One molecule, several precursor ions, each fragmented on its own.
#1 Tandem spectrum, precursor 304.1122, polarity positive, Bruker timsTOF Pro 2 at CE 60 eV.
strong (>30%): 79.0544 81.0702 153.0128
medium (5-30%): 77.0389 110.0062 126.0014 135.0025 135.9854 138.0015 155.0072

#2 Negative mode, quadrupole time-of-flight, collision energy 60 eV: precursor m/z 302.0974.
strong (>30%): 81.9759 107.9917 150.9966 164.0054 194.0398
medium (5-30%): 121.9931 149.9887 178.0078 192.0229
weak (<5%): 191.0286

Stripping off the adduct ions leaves 303.1049 from 304.1122 as [M+H]+, 303.1047 from 302.0974 as [M-H]-.
1. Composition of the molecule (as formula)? C15H17N3O2S
2. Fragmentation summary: from the [M-H]- precursor, 194.0398 C8H8N3OS-; 178.0078 C7H4N3OS-; 164.0054 C7H4N2OS-; 150.9966 C6H3N2OS-; 149.9887 C6H2N2OS-
3. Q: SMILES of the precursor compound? CN(Cc1nc2ccsc2c(=O)[nH]1)C(=O)C1CC=CCC1
4. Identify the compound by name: N-methyl-N-({4-oxo-3H,4H-thieno[3,2-d]pyrimidin-2-yl}methyl)cyclohex-3-ene-1-carboxamide
